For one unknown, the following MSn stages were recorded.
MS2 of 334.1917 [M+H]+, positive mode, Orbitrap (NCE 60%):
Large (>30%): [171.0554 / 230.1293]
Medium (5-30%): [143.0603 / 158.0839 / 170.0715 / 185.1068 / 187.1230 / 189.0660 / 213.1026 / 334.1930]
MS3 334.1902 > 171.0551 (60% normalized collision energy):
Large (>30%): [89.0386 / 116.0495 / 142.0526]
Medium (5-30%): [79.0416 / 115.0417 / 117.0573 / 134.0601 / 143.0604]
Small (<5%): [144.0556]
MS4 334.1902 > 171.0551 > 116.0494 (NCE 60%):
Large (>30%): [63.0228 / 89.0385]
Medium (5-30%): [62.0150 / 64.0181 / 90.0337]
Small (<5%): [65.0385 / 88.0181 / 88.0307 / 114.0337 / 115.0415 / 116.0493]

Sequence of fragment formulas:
C21H24N3O+ -(C11H17N)-> C10H7N2O+ -(C2HNO)-> C8H6N+
State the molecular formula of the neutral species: C21H23N3O
State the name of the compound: N-(1-PHENYLETHYL)-1-PROPYL-4-(PYRIDIN-4-YL)-1H-PYRROLE-2-CARBOXAMIDE
Q: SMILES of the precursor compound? CCCn1cc(-c2ccncc2)cc1C(=O)NC(C)c1ccccc1
